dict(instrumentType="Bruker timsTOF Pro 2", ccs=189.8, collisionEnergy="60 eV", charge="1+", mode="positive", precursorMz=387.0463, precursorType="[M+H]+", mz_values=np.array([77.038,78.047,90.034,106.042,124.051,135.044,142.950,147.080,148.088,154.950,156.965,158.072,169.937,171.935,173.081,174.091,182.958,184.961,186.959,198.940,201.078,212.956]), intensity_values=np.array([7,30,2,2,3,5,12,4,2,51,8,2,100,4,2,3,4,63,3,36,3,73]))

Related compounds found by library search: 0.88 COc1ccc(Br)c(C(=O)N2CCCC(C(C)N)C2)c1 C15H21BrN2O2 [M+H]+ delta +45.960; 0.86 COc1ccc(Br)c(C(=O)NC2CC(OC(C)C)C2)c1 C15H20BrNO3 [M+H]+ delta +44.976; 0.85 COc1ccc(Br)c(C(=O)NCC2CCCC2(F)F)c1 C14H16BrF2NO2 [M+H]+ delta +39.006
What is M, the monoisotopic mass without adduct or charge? 386.0378
From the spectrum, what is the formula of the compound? C17H15BrN4O2
Exercise: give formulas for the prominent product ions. 212.956 C8H6BrO2+, 198.940 C7H4BrO2+, 184.961 C7H6BrO+, 154.950 C6H4Br+, 78.047 C6H6+
Can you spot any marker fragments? 135.044 = methylenedioxybenzyl or methoxybenzoyl, 77.038 = phenyl
Resolved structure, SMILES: c1ccc(NC(=O)c2cc(OC)ccc2Br)cc1-c1n[nH]c(C)n1
